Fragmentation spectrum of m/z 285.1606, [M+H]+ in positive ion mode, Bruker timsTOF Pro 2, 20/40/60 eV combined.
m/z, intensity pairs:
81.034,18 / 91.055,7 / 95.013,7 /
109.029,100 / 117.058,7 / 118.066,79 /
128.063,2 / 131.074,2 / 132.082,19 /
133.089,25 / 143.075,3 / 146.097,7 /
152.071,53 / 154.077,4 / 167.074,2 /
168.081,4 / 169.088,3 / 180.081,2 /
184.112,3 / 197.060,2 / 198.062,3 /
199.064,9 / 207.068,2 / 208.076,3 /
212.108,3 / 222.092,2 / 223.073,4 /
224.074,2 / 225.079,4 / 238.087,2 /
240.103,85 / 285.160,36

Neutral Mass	284.1525
Fragments	240.103 C15H14NO2+, 199.064 C12H9NO2+, 152.071 C8H10NO2+, 133.089 C9H11N+, 132.082 C9H10N+, 118.066 C8H8N+, 109.029 C6H5O2+, 81.034 C5H5O+
Formula	C17H20N2O2
Groups	amide; aniline nitrogen; benzene ring; furan
Smiles	C(c1occc1C(=O)NCC)N1c2ccccc2CC1C
